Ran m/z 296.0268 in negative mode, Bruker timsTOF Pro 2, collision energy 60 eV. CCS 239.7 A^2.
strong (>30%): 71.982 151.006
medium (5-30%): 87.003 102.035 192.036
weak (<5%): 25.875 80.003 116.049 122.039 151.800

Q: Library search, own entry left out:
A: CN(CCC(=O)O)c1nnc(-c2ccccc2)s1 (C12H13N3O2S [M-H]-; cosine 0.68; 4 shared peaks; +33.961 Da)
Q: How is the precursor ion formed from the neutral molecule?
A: [M-H]-
Q: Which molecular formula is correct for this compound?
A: C12H12ClN3O2S
Q: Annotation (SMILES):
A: CN(CCC(=O)O)c1nnc(-c2ccccc2Cl)s1
Q: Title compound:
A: 3-{[5-(2-chlorophenyl)-1,3,4-thiadiazol-2-yl](methyl)amino}propanoic acid
